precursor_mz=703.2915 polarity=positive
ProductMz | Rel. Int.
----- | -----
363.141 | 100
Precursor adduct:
[2M+Na]+
What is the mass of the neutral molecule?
340.1511
Formula:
C16H19F3N4O
What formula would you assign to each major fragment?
363.141 C16H19F3N4NaO+
MS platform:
Bruker timsTOF Pro 2
CE:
40 eV
Collision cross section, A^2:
264.5
